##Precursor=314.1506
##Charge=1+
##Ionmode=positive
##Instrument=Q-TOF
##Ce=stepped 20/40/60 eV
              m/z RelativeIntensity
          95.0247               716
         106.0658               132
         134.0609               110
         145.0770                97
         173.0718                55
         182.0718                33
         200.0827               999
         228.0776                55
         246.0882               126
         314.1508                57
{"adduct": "[M+H]+", "neutral_mass": "313.1426", "precursor_ion": "C17H20N3O3+", "fragments": "246.0882 C12H12N3O3+, 228.0776 C12H10N3O2+, 200.0827 C11H10N3O+, 182.0718 C11H8N3+, 145.0770 C9H9N2+, 134.0609 C8H8NO+, 106.0658 C7H8N+, 95.0247 C4H3N2O+", "formula": "C17H19N3O3", "groups": "carboxylic acid; amide; benzene ring; pyrazole", "smiles": "O=C(O)Cc1cccc(NC(=O)c2ccnn2CC2CCC2)c1"}
